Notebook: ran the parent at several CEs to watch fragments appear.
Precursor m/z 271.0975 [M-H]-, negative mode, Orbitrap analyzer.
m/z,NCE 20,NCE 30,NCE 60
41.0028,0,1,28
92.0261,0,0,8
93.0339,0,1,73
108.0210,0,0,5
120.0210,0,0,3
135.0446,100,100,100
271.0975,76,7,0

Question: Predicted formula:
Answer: C16H16O4
Question: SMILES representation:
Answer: c1cc(C(=O)CCc2ccc(O)cc2OC)ccc1O
Question: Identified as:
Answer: Loureirin C
Question: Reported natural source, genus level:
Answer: Dracaena
